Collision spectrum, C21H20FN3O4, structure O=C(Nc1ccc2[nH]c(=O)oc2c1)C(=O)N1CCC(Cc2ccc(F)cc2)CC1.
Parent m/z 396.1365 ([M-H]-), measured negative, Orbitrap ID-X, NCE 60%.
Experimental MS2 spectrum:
**strong [30-100%]** 175.015 [C8H3N2O3-]
**medium [5-30%]** 63.024 [C5H3-],138.019,148.028 [C7H4N2O2-],155.000
**weak [0-5%]** 45.993,64.027,77.014 [C4HN2-],108.021
